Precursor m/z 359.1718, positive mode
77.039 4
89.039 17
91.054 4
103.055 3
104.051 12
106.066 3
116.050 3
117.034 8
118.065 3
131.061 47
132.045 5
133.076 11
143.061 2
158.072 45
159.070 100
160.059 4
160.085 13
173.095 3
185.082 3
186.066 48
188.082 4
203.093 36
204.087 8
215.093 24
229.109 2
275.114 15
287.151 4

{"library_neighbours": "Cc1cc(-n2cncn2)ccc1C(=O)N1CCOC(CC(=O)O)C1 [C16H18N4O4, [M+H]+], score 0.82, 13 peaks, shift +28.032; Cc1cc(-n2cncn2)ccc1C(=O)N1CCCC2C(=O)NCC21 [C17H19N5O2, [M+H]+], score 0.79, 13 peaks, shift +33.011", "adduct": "[M+H]+", "neutral_mass": "358.1641", "candidate_formulas": "C18H22N4O4 (+1.2 ppm), C16H30ClF2O2P (+1.5 ppm), C21H21F3N2 (-3.2 ppm), C21H24ClFN2 (+9.3 ppm); 67 CHNOPSFCl formulas within 10 ppm", "formula": "C18H22N4O4", "precursor_ion": "C18H23N4O4+", "rdbe": "10", "smiles": "C1COCCC1N(CCC(=O)O)C(=O)c1ccc(-n2cncn2)cc1C", "name": "3-{1-[2-methyl-4-(1H-1,2,4-triazol-1-yl)phenyl]-N-(oxan-4-yl)formamido}propanoic acid", "instrument": "Bruker timsTOF Pro 2", "collision_energy": "60 eV", "ccs": "196.2"}
